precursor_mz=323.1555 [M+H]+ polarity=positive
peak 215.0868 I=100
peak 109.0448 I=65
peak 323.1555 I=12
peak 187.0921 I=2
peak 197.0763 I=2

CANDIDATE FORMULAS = C20H19FN2O (+0.3 ppm), C12H21ClF2N6 (-0.6 ppm), C13H27N2O3PS (+0.7 ppm), C12H20F6N2O (+0.7 ppm); 19 CHNOPSFCl formulas within 5 ppm
FORMULA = C20H19FN2O
PRECURSOR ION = C20H20FN2O+
FRAGMENTS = 215.0868 C14H12FO+, 109.0448 C7H6F+
DIAGNOSTIC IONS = 109.0448 = fluorobenzyl
SMILES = Fc1ccccc1COc1ccccc1CNCc1cccnc1
INSTRUMENT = Orbitrap ID-X
COLLISION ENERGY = NCE 20
